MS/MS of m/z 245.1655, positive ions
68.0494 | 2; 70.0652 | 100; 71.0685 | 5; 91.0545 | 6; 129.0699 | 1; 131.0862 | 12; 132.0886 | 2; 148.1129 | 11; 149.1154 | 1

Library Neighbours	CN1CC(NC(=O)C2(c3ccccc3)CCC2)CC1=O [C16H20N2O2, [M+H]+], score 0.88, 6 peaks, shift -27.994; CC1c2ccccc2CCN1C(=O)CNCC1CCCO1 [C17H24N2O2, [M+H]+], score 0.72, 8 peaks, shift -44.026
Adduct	[M+H]+
Neutral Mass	244.1576
Formula	C15H20N2O
Smiles	C1CNC(C(=O)N2CCC(c3ccccc3)C2)C1
Name	3-phenyl-1-[(2S)-pyrrolidine-2-carbonyl]pyrrolidine
Instrument	Bruker timsTOF Pro 2
Collision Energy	40 eV
Ccs	161.4
